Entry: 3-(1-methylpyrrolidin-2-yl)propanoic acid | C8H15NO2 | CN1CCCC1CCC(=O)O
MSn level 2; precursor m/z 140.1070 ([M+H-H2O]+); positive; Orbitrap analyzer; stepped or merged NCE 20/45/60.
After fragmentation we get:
{"MZ": [68.0493, 69.0572, 96.0807, 97.0884, 110.0964, 140.1067],
 "height": [70, 63, 81, 182, 63, 1000]}
